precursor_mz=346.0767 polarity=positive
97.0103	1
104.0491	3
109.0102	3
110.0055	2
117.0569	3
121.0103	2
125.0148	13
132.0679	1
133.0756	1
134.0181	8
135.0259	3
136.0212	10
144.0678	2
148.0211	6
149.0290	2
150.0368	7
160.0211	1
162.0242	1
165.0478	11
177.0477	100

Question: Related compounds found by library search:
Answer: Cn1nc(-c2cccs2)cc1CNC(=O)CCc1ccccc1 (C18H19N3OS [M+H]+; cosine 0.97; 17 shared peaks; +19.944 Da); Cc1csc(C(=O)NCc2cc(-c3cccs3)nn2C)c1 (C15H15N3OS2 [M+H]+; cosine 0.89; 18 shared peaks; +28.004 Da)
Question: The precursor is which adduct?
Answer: [M+H]+
Question: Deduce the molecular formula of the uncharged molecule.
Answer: C17H16ClN3OS
Question: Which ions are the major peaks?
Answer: 177.0477 C9H9N2S+, 165.0478 C8H9N2S+, 148.0211 C8H6NS+, 125.0148 C7H6Cl+
Question: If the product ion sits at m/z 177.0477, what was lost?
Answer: C8H8ClNO
Question: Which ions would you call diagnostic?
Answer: 125.0148 = chlorobenzyl
Question: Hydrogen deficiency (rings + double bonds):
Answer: 11
Question: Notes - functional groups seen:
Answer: amide, benzene ring, thiophene, pyrazole, aryl chloride
Question: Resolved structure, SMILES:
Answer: Cn1nc(-c2cccs2)cc1CNC(=O)Cc1ccccc1Cl
Question: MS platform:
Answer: Orbitrap ID-X
Question: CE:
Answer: NCE 60
